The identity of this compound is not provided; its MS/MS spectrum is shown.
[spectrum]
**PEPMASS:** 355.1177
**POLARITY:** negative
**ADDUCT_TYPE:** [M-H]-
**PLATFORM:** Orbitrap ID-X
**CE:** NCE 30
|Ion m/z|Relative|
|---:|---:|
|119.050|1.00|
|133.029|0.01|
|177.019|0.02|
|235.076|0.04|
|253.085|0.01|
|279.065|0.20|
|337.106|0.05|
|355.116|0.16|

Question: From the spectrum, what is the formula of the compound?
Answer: C20H20O6
Question: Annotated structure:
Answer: OC(C)(C)C1Oc2cc3c(cc2C1O)C(=O)CC(c1ccc(O)cc1)O3
